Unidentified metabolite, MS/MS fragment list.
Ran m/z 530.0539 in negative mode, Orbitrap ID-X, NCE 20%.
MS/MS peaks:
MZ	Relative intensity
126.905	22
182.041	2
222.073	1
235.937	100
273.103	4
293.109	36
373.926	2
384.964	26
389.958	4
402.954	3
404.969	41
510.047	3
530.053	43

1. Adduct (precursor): [M-H]-
2. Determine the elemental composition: C21H21F3IN3O2
3. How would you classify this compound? Benzenoids > Benzene and substituted derivatives > Benzoic acids and derivatives
4. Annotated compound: Cobimetinib
5. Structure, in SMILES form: O=C(c1ccc(F)c(F)c1Nc1ccc(I)cc1F)N1CC(O)(C2CCCCN2)C1
